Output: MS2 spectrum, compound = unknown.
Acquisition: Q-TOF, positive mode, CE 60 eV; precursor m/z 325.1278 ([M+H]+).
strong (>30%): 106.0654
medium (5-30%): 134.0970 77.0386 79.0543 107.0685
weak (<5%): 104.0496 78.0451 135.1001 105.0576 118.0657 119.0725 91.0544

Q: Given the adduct [M+H]+, what is the neutral mass? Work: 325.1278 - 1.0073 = 324.1205 Da.
53 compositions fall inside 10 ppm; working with C17H16N4O3 (-5.3 ppm; RDBE 12).
Taking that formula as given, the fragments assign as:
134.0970 C9H12N+, loss of C8H5N3O3
106.0654 C7H8N+, loss of C10H9N3O3
104.0496 C7H6N+, loss of C10H11N3O3
79.0543 C6H7+, loss of C11H10N4O3
77.0386 C6H5+, loss of C11H12N4O3; phenyl
Which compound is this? N-ethyl-N-{[3-(3-nitrophenyl)-1,2,4-oxadiazol-5-yl]methyl}aniline, C17H16N4O3, SMILES CCN(Cc1nc(-c2cccc([N+](=O)[O-])c2)no1)c1ccccc1.
Other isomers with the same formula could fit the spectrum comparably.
